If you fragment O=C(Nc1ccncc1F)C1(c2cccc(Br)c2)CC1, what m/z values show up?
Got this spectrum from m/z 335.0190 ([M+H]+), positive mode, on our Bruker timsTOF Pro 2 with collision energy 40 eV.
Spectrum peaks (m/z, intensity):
# Intense, over 30%
116.0626 [C9H8+]
# Moderate, 5 to 30%
115.0549, 125.0517 [C6H6FN2+], 114.0356
# Faint, up to 5%
194.9813, 113.0518 [C5H6FN2+]
Ion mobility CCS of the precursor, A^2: 170.7
